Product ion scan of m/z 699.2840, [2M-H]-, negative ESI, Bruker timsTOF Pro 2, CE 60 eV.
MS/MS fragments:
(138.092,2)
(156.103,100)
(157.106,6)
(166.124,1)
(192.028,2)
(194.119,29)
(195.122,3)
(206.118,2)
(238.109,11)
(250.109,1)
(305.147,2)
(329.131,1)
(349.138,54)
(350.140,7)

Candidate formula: C15H21F3N2O4
Q: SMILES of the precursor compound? O=C(O)CCC1CCCCN1C(=O)C1CC(=O)N(CC(F)(F)F)C1
